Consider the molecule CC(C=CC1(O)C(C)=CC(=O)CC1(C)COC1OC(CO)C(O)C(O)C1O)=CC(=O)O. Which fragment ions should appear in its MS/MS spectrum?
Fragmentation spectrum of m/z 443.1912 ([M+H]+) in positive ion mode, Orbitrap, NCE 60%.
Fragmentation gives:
 m/z (Th) Abundance Annotation
  119.086       124    C9H11+
  135.081       999   C9H11O+
  153.018       967
  159.081       120  C11H11O+
  159.117       202   C12H15+
  172.089       181  C12H12O+
  173.097       273  C12H13O+
  187.112       438  C13H15O+
